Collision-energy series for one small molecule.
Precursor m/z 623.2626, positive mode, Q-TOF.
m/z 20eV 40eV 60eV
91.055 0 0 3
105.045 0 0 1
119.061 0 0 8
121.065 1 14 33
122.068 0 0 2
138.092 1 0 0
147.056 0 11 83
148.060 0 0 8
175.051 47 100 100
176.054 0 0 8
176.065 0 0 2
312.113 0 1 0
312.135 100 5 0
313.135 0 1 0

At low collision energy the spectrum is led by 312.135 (C17H18N3O3+); at high energy, 175.051 (C9H7N2O2+) takes over.
Question: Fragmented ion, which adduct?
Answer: [2M+H]+
Question: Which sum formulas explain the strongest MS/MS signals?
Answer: 312.135 C17H18N3O3+; 175.051 C9H7N2O2+; 147.056 C8H7N2O+; 121.065 C8H9O+
Question: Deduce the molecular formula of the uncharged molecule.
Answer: C17H17N3O3
Question: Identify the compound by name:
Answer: 2-(3-cyano-4-methyl-2-oxo-1,2-dihydropyridin-1-yl)-N-[(3-methoxyphenyl)methyl]acetamide
Question: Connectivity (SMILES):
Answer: COc1cccc(CNC(=O)Cn2ccc(C)c(C#N)c2=O)c1
